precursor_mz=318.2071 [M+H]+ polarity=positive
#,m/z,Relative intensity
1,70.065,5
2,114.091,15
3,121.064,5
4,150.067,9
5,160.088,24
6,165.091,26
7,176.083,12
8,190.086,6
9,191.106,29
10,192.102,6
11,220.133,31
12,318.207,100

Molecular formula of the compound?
C19H27NO3
Top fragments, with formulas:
220.133 C13H18NO2+; 191.106 C12H15O2+; 190.086 C11H12NO2+; 176.083 C11H12O2+; 165.091 C10H13O2+; 160.088 C11H12O+; 150.067 C9H10O2+; 114.091 C6H12NO+
Translate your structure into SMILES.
CCCCC1CN2CCc3cc(OC)c(OC)cc3C2CC1=O
Instrument:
Orbitrap ID-X
CE:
merged NCE 20/45/60
